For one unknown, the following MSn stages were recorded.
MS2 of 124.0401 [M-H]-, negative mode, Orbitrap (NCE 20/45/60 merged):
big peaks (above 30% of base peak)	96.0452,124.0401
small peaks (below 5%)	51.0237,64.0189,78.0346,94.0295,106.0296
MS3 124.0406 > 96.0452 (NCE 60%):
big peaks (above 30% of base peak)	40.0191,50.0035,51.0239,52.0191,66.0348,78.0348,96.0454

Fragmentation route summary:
C6H6NO2- -(CO)-> C5H6NO-
- Anyone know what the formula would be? C6H7NO2
- Assigned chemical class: Organoheterocyclic compounds > Pyridines and derivatives > Hydroxypyridines
- Name: 6-(hydroxymethyl)pyridin-3-ol
- In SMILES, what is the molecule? OCc1ccc(O)cn1
- Occurrence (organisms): Codonopsis pilosula
